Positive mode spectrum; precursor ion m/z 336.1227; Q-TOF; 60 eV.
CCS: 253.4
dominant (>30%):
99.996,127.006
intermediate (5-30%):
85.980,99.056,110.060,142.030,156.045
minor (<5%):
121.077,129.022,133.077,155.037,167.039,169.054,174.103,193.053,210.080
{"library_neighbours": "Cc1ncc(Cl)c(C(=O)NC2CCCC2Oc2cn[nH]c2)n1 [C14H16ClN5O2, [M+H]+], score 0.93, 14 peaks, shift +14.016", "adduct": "[M+H]+", "formula": "C15H18ClN5O2", "fragments": "210.080 C10H13ClN3+, 174.103 C10H12N3+, 133.077 C8H9N2+, 129.022 C5H6ClN2+, 127.006 C5H4ClN2+, 121.077 C7H9N2+, 110.060 C6H8NO+, 99.056 C4H7N2O+", "smiles": "O=C(NC1CCCC1Oc1cnn(C)c1)c1nc(C)ncc1Cl"}
